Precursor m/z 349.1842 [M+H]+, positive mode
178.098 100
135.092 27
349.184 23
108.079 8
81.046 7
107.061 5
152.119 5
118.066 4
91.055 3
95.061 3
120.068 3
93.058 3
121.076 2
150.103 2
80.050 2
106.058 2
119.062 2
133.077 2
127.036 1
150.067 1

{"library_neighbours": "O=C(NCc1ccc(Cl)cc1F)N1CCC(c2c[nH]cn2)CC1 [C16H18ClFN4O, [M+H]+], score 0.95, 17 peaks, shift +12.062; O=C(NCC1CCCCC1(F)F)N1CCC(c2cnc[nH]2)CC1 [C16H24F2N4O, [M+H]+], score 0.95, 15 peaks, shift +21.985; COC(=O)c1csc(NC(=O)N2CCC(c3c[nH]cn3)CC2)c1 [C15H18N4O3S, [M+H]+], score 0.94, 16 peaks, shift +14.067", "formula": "C18H22F2N4O", "smiles": "CC(CNC(=O)N1CCC(c2c[nH]cn2)CC1)c1ccc(F)cc1F", "instrument": "Bruker timsTOF Pro 2", "collision_energy": "stepped 20/40/60 eV", "ccs": "173.9"}
